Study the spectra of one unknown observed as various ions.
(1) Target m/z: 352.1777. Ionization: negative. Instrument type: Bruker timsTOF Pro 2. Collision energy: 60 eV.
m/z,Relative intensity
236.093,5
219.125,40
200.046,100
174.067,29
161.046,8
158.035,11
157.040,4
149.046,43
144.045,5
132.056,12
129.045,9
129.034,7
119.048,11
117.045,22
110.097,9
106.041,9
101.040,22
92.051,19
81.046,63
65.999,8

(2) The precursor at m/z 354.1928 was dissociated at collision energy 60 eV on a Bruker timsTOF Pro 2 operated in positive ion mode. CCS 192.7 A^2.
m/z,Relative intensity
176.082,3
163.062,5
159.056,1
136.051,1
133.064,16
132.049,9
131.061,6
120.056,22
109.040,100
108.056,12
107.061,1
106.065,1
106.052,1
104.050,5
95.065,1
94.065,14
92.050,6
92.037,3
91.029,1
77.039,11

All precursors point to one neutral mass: 353.1850 from 352.1777 as [M-H]-; 353.1855 from 354.1928 as [M+H]+.
Q: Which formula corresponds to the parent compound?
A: C19H23N5O2
Q: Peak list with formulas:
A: from the [M-H]- precursor, 219.125 C11H15N4O-; 200.046 C10H6N3O2-; 174.067 C9H8N3O-; 149.046 C6H5N4O-; 81.046 C4H5N2-
Q: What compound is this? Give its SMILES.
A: CCC(CC)n1nc(C)cc1-c1nc(CC(=O)Nc2ccccc2)no1
